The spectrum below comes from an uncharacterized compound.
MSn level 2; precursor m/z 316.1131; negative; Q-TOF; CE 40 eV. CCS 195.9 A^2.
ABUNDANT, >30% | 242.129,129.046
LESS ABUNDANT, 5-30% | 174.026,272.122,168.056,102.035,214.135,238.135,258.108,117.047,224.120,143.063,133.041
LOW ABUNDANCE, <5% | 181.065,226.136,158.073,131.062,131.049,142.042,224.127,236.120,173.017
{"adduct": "[M-H]-", "formula": "C16H19N3O2S", "smiles": "CC1CCN(c2nc3ccccc3nc2SCC(=O)O)CC1"}
